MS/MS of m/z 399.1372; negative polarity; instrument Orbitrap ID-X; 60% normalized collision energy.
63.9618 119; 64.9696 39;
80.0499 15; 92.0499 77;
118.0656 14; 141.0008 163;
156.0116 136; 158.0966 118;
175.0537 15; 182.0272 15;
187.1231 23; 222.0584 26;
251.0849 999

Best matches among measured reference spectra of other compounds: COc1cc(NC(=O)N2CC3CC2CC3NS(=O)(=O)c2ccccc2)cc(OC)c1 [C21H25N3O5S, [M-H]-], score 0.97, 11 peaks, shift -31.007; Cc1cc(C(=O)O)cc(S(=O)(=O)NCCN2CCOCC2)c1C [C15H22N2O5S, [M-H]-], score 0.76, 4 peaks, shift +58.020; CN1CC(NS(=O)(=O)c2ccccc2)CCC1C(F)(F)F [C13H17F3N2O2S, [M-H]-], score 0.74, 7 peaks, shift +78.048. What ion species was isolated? [M-H]-. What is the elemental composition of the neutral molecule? C21H24N2O4S. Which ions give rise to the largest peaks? 251.0849 C12H15N2O2S-, 158.0966 C11H12N-, 156.0116 C6H6NO2S-, 141.0008 C6H5O2S-, 63.9618 O2S-. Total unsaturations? 11. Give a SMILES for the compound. COc1cccc(CC(=O)N2CC3CC2CC3NS(=O)(=O)c2ccccc2)c1.
